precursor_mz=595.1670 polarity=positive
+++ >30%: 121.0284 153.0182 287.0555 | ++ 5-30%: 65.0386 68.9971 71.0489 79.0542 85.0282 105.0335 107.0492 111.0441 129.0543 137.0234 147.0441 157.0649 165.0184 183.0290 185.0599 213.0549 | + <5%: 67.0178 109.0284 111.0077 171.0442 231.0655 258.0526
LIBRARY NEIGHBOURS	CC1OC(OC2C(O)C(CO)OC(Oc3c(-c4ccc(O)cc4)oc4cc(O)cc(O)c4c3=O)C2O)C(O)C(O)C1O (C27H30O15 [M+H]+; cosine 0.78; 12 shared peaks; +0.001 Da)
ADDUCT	[M+H]+
CANDIDATE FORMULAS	C27H30O15 (+2.1 ppm), C24H35Cl2F3O9 (-2.2 ppm), C33H36ClO2PS2 (+2.4 ppm); 444 CHNOPSFCl formulas within 5 ppm
FORMULA	C27H30O15
PRECURSOR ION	C27H31O15+
FRAGMENTS	287.0555 C15H11O6+; 165.0184 C8H5O4+; 153.0182 C7H5O4+; 137.0234 C7H5O3+; 121.0284 C7H5O2+; 85.0282 C4H5O2+; 68.9971 C3HO2+; 65.0386 C5H5+
CLASS	Flavonoid glycosides
NP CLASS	Shikimates and Phenylpropanoids / Flavonoids / Flavonols
GROUPS	phenol; alcohol; glycoside; benzene ring
NAME	Nicotiflorin
SMILES	CC1OC(OCC2OC(Oc3c(-c4ccc(O)cc4)oc4cc(O)cc(O)c4c3=O)C(O)C(O)C2O)C(O)C(O)C1O
REPORTED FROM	Ginkgo biloba, Camellia sinensis and 136 more
INSTRUMENT	Orbitrap ID-X, MSn scans merged into one pseudo-MS2
COLLISION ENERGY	stepped or merged NCE 15/20/40/60
